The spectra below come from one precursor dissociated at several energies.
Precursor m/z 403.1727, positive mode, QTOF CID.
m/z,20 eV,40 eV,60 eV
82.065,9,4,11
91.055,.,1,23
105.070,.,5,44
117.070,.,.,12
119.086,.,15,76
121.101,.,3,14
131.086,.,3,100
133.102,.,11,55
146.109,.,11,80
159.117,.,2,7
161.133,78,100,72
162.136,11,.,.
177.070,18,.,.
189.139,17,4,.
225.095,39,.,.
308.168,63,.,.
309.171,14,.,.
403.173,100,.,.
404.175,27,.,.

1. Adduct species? [M+H]+
2. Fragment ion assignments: 308.168 C17H26NO2S+, 225.095 C12H17O2S+, 161.133 C12H17+, 146.109 C11H14+, 105.070 C8H9+, 82.065 C5H8N+
3. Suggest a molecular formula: C18H30N2O4S2
4. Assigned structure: Cc1cc(C(C)(C)C)cc(C)c1S(=O)(=O)N1CCC(NS(C)(=O)=O)CC1
